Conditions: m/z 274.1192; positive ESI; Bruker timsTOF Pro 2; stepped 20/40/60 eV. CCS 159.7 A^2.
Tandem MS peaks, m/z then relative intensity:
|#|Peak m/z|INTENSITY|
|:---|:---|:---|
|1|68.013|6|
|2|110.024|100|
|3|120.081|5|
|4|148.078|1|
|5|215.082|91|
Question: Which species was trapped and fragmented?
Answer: [M+H]+
Question: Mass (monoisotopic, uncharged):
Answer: 273.1113
Question: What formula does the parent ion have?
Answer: C14H16N3O3+
Question: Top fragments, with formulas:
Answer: 215.082 C12H11N2O2+, 120.081 C8H10N+, 110.024 C5H4NO2+, 68.013 C3H2NO+
Question: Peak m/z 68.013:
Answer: C3H2NO+
Question: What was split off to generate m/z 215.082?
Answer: C2H5NO
Question: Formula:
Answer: C14H15N3O3
Question: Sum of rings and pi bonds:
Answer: 9
Question: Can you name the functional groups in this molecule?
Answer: amide, benzene ring
Question: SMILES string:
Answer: CNC(=O)C(NC(=O)c1ncoc1C)c1ccccc1
